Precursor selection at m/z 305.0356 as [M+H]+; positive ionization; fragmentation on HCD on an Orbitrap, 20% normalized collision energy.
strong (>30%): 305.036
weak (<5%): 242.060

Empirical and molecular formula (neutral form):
C14H10Cl2N4
PRECURSOR_FORMULA:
C14H11Cl2N4+
Identify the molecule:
4-(2,4-dichlorophenyl)-1-phenyl-1H-1,2,3-triazol-5-amine
Top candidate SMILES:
Nc1c(-c2ccc(Cl)cc2Cl)nnn1-c1ccccc1
